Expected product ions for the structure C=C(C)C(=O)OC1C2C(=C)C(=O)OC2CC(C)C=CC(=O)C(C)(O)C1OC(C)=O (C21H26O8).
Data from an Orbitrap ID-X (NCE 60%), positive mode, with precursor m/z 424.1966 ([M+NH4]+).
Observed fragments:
tall (30-100%): 69.033 [C4H5O+]; 145.101; 155.085; 43.018 [C2H3O+]; 105.069; 173.096; 117.070; 119.085; 154.078; 91.054; 129.070
medium (5-30%): 69.070; 143.085; 45.033 [C2H5O+]; 147.080; 79.054
